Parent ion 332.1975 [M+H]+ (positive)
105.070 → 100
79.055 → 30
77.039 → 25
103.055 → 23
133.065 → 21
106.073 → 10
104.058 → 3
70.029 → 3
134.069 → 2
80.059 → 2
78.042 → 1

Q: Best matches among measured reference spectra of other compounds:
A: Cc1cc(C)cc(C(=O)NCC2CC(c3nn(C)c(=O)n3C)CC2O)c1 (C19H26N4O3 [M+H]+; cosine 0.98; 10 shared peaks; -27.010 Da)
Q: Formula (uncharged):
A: C18H25N3O3
Q: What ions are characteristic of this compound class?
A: 77.039 = phenyl
Q: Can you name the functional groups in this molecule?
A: amide, urea, benzene ring, piperazine, morpholine
Q: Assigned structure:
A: Cc1cc(C)cc(C(=O)N2CCN(C(=O)N3CCOCC3)CC2)c1
Q: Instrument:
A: Bruker timsTOF Pro 2
Q: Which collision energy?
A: 60 eV
Q: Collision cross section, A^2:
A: 181.5
